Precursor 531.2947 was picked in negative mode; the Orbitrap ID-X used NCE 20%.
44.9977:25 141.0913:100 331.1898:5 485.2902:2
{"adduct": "[M+HCOO]-", "formula": "C29H42O6", "fragments": "331.1898 C20H27O4-; 141.0913 C8H13O2-; 44.9977 CHO2-", "smiles": "CC12CCC(=O)C=C1CCC1C2C(O)CC2(C)C1CCC2(O)C(=O)COC(=O)CCC1CCCC1", "name": "Hydrocortisone cypionate"}
